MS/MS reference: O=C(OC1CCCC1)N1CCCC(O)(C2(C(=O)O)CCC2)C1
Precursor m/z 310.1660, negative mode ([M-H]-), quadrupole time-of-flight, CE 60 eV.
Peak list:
(106.0656 217),(99.0448 553),(83.0527 366),(71.0151 999)
Ion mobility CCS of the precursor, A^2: 173.5
